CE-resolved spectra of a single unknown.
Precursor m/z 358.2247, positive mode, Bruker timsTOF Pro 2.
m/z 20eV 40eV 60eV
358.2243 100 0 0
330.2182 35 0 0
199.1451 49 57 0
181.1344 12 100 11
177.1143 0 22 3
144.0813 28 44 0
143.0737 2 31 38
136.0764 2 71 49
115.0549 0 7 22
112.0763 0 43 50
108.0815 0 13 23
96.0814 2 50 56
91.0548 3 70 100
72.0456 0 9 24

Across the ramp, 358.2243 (C19H28N5O2+) is the base peak at the low end and 91.0548 (C7H7+) at the high end.
adduct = [M+H]+
fragments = 199.1451 C10H19N2O2+, 181.1344 C10H17N2O+, 177.1143 C9H13N4+, 136.0764 C8H10NO+, 112.0763 C6H10NO+, 108.0815 C7H10N+, 96.0814 C6H10N+, 91.0548 C7H7+
formula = C19H27N5O2
smiles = CN(C)C(=O)CC1(O)CCCN(Cc2cnnn2Cc2ccccc2)C1
